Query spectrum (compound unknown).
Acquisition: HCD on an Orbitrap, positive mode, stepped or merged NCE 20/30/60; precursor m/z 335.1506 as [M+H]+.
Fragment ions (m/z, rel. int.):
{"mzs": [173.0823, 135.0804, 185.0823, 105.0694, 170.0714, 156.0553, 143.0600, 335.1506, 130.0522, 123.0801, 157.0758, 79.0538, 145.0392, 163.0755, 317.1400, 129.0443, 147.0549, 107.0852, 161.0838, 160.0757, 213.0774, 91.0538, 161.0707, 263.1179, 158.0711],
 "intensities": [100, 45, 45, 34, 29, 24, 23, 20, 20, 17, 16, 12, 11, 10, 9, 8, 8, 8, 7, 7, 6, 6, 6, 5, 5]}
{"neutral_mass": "334.1430", "precursor_ion": "C19H19N4O2+", "fragments": "185.0823 C10H9N4+; 173.0823 C9H9N4+; 156.0553 C9H6N3+; 143.0600 C9H7N2+; 135.0804 C9H11O+; 130.0522 C8H6N2+; 123.0801 C8H11O+; 105.0694 C8H9+", "formula": "C19H18N4O2", "rdbe": "13", "groups": "amide, benzene ring", "smiles": "c1ccc2ncc(C=NNC(=O)COc3cc(C)cc(C)c3)nc2c1"}
